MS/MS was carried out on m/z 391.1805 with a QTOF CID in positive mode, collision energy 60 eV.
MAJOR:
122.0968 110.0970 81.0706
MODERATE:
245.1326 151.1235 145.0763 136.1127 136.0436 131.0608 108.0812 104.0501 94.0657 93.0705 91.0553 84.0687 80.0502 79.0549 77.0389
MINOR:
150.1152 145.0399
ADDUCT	[M+H]+
CANDIDATE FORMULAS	C19H24ClFN6 (-0.7 ppm), C13H25F3N4O6 (+1.5 ppm), C19H26N4O3S (+1.7 ppm), C15H28F2O9 (+7.9 ppm), C16H28ClFN6S (-9.4 ppm); 104 CHNOPSFCl formulas within 10 ppm
FORMULA	C19H26N4O3S
DIAGNOSTIC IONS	77.0389 = phenyl
RDBE	9
GROUPS	tertiary amine; sulfonamide; benzene ring; pyrrolidine
SMILES	CCS(=O)(=O)NCCN1CC2CCCC2(c2nc(-c3ccccc3)no2)C1
